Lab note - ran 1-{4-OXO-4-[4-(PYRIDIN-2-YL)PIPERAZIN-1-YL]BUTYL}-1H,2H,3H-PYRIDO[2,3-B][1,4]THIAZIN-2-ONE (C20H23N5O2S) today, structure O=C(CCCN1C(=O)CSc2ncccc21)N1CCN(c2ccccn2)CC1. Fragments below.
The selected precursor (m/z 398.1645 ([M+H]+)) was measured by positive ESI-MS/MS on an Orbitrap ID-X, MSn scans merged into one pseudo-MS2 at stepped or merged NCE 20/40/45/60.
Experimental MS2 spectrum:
mz | height
:-: | :-:
78.0337 | 161
96.0443 | 276
121.0759 | 345
131.0602 | 250
147.0916 | 472
148.0869 | 167
163.0324 | 289
164.1182 | 202
179.0637 | 668
207.0587 | 762
235.0536 | 357
398.1647 | 1000
